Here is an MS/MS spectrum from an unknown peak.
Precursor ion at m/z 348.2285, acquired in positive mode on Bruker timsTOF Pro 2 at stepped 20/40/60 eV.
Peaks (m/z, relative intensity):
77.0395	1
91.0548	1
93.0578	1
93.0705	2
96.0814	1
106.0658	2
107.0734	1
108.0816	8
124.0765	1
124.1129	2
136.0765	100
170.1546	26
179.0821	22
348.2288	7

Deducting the [M+H]+ adduct from the precursor gives 348.2285 - 1.0073 = 347.2212 Da.
Mass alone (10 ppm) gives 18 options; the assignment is C19H29N3O3, error +1.0 ppm, RDBE 7.
What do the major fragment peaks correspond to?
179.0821 C9H11N2O2+, loss of C10H19NO
170.1546 C10H20NO+, loss of C9H10N2O2
136.0765 C8H10NO+, loss of C11H20N2O2
108.0816 C7H10N+, loss of C12H20N2O3
Explained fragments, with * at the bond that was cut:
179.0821 *C(=O)NCc1ccc(C)n(C)c1=O
170.1546 *N(C)C1CC(OCC)C12CCC2
136.0765 *Cc1ccc(C)n(C)c1=O
Final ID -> CCOC1CC(N(C)C(=O)NCc2ccc(C)n(C)c2=O)C12CCC2 | C19H29N3O3
